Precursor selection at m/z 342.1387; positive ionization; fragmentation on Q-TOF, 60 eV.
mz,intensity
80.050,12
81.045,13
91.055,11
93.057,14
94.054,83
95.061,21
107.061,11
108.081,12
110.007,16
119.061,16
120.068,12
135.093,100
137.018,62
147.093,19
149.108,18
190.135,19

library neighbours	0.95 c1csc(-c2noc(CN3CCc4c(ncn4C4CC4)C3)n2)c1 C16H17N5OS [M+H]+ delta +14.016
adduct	[M+H]+
formula	C17H19N5OS
name	5-(1-{1-cyclopropyl-1H,4H,5H,6H,7H-imidazo[4,5-c]pyridin-5-yl}ethyl)-3-(thiophen-2-yl)-1,2,4-oxadiazole
smiles	c1nc2c(n1C1CC1)CCN(C(C)c1nc(-c3cccs3)no1)C2
